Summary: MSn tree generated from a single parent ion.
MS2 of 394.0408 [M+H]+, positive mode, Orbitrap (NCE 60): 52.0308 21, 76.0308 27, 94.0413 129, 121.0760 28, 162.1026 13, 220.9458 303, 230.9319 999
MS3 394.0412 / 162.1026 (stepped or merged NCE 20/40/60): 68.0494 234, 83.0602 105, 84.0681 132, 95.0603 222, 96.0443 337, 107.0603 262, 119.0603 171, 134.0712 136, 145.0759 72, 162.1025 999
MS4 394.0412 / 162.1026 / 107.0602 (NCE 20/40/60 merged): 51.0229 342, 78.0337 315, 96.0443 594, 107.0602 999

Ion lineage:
C16H17IN3O+, minus C7H5IO gives C9H12N3+, minus C3H5N gives C6H7N2+
FORMULA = C16H16IN3O
SMILES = O=C(c1cccc(I)c1)N1CCN(c2ccccn2)CC1
NAME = 1-(3-iodobenzoyl)-4-pyridin-2-ylpiperazine
